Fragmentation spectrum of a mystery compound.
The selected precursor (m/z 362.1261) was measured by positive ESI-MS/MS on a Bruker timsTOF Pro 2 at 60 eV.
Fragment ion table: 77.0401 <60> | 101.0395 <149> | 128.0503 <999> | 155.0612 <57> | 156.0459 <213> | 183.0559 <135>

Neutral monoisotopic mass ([M+H]+): 362.1261 - 1.0073 = 361.1188 Da
85 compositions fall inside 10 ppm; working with C19H15N5O3 (+3.7 ppm; RDBE 15).
Fragment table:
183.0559 C11H7N2O+, loss of C8H9N3O2
155.0612 C10H7N2+, loss of C9H9N3O3
101.0395 C8H5+, loss of C11H11N5O3
77.0401 C6H5+, loss of C13H11N5O3; phenyl
Final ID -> O=C(OCCn1nc2ccccn2c1=O)c1ccccc1-c1cncnc1 | C19H15N5O3
